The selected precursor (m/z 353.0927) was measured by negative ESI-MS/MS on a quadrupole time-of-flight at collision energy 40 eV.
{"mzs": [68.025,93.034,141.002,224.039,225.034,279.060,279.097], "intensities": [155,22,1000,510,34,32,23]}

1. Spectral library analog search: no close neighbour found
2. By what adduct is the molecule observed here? [M+HCOO]-
3. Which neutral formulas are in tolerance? C13H16N4O3S (+0.6 ppm), C10H20ClF3N2OS (+2.6 ppm), C14H9FN8 (+3.5 ppm), C10H15ClF2N6O (-6.2 ppm); 56 CHNOPSFCl formulas within 10 ppm
4. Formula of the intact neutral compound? C13H16N4O3S
5. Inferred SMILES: C1N(S(=O)(=O)c2ccccc2)CCC1(O)Cn1ccnn1
